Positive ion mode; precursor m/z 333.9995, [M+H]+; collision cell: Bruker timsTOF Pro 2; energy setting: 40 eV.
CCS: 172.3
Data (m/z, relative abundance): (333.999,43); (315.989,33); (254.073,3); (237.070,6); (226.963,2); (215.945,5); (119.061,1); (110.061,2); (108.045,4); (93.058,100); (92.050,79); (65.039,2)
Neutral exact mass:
332.9913
Precursor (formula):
C14H10BrFN3O+
Main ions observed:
315.989 C14H8BrFN3+, 237.070 C14H8FN3+, 93.058 C6H7N+
State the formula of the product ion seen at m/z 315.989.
C14H8BrFN3+
What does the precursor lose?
H2O (water) to 315.989
Deduce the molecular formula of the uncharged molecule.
C14H9BrFN3O
Unsaturation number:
11
Substructures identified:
benzene ring; pyridine; pyrimidine; aryl fluoride; aryl bromide
What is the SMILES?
O=c1c2cc(Br)cc(F)c2ncn1Cc1cccnc1
